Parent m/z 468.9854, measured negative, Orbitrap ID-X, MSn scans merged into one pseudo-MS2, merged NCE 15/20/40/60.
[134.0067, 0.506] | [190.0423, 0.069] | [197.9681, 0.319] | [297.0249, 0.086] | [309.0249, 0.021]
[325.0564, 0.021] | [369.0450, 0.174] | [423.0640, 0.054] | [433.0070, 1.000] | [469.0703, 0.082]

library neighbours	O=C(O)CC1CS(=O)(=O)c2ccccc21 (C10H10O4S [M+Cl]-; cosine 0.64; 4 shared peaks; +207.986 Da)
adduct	[M+Cl]-
formula	C19H15ClN2O4S2
fragments	433.0070 C19H14ClN2O4S2-, 197.9681 C7H4NO2S2-, 190.0423 C11H9ClN-, 134.0067 C7H4NS-
neutral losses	ClH (hydrogen chloride) to 433.0070
class	Benzothiazoles
smiles	O=C(O)CCCc1cc2cc(Cl)ccc2n1S(=O)(=O)c1ccc2ncsc2c1
name	Lanifibranor
